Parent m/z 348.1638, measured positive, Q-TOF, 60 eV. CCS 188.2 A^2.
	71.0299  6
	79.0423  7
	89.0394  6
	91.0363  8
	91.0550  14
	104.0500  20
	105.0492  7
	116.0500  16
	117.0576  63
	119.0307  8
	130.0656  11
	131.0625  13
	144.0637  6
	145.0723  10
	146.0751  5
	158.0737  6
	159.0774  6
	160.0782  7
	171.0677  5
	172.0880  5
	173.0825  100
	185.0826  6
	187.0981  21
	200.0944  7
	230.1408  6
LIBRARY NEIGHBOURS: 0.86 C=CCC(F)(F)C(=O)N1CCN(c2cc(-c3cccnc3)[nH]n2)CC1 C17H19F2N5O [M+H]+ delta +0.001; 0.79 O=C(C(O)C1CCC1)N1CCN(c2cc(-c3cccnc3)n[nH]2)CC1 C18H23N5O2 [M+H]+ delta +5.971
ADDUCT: [M+H]+
NEUTRAL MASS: 347.1558
FORMULA: C17H19F2N5O
FRAGMENTS: 173.0825 C9H9N4+, 145.0723 C7H9F2N+, 119.0307 C5H5F2O+, 104.0500 C7H6N+, 91.0363 C4H5F2+
RDBE: 10
SMILES: O=C(C1CC1C(F)F)N1CCN(c2cc(-c3cccnc3)n[nH]2)CC1
